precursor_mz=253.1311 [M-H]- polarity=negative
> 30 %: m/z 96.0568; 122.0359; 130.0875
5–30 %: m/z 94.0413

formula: C11H18N4O3
precursor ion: C11H17N4O3-
fragments: 130.0875 C6H12NO2-; 122.0359 C5H4N3O-; 96.0568 C4H6N3-; 94.0413 C4H4N3-
smiles: Cc1n[nH]c(CC(=O)NC(CC(C)C)C(=O)O)n1
name: (2S)-4-methyl-2-[2-(3-methyl-1H-1,2,4-triazol-5-yl)acetamido]pentanoic acid
instrument: Bruker timsTOF Pro 2
collision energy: 40 eV
ccs: 161.1
